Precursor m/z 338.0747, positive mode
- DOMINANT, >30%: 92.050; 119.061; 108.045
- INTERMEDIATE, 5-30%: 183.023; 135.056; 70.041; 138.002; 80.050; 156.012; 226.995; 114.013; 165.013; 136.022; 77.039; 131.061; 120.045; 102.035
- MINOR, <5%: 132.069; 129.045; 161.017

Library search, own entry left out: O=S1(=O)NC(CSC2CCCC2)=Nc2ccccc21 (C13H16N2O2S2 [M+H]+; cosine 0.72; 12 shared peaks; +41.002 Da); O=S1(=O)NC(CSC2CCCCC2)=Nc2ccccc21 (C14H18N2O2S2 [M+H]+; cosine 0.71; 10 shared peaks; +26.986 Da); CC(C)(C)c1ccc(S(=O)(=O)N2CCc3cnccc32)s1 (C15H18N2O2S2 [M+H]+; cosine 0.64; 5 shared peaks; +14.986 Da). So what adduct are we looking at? [M+H]+. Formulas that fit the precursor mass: C13H15N5O2S2 (+2.1 ppm), C12H17ClFN3O3S (+3.3 ppm), C12H12ClN7O3 (-4.7 ppm), C14H15ClF3NO3 (-5.4 ppm), C13H18ClFNO4P (+8.4 ppm); 97 CHNOPSFCl formulas within 10 ppm. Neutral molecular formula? C13H15N5O2S2. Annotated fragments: 183.023 C7H7N2O2S+, 119.061 C7H7N2+, 70.041 C2H4N3+. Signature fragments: 77.039 = phenyl. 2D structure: CC(C)n1cnnc1SCC1=Nc2ccccc2S(=O)(=O)N1. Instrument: Bruker timsTOF Pro 2. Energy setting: 60 eV. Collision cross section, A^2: 171.7.
